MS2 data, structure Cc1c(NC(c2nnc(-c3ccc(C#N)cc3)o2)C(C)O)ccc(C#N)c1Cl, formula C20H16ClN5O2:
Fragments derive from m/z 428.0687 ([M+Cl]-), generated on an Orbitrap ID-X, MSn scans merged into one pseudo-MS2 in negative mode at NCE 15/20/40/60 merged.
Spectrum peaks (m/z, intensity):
m/z	Relative intensity	assignment
127.030	0.26	C8H3N2-
145.040	0.09	C8H5N2O-
175.006	0.13	C9H4ClN2-
193.017	0.04
321.054	0.14	C17H10ClN4O-
348.064	1.00
